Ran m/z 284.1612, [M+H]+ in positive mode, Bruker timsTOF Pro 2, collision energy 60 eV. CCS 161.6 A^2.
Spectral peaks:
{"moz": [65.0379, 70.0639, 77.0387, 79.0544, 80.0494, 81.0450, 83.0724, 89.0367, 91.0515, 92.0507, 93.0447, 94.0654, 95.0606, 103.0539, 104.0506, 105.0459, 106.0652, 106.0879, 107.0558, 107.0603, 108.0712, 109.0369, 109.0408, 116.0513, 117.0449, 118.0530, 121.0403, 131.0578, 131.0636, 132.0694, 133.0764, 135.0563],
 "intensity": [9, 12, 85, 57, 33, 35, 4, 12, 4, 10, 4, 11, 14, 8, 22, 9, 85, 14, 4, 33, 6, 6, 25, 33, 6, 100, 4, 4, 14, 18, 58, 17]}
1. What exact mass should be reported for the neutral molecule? 283.1532
2. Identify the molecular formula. C13H21N3O4
3. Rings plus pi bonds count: 5
4. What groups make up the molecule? amide; alcohol; pyrazole
5. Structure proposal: CN(CC(O)CO)C(=O)c1c[nH]nc1C1CCOCC1
